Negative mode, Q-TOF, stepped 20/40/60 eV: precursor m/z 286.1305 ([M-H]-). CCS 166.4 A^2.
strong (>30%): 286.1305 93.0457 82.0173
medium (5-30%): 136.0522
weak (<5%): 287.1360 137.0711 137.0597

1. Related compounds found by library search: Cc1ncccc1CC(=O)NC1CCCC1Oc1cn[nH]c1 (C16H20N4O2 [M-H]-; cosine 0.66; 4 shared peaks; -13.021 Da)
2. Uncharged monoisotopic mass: 287.1382
3. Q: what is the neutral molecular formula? C14H17N5O2
4. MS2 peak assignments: 136.0522 C6H6N3O-; 93.0457 C5H5N2-
5. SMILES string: Cc1ncncc1C(=O)NC1CCCC1Oc1cn[nH]c1
